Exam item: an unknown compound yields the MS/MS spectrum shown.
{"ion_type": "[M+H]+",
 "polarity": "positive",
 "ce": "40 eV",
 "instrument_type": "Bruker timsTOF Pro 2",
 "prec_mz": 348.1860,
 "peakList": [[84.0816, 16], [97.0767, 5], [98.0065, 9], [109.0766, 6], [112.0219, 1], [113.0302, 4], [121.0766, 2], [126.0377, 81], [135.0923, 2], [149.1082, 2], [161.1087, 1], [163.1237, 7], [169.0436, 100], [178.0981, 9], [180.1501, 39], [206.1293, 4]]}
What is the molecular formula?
C17H25N5OS
SMILES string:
CCn1cc(C2CCN(C(=O)NCC(C)c3nccs3)CC2)cn1
